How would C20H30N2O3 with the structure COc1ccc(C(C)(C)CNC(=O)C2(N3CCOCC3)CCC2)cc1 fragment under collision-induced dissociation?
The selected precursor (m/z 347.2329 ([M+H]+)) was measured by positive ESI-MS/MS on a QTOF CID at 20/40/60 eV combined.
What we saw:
112.076 31
121.065 2
140.107 100
347.234 28
CCS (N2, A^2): 182.2
